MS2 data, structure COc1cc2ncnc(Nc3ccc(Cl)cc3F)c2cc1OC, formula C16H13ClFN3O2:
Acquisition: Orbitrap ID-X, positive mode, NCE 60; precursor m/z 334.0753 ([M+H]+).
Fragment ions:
241.0399 40
242.0478 44
260.0383 21 C13H8ClFN3+
270.0424 40 C14H9ClN3O+
273.0461 68
288.0331 22 C14H8ClFN3O+
289.0409 65
290.0488 310 C14H10ClFN3O+
298.0376 58 C15H9ClN3O2+
318.0435 999 C15H10ClFN3O2+
319.0514 30 C15H11ClFN3O2+
334.0749 27 C16H14ClFN3O2+
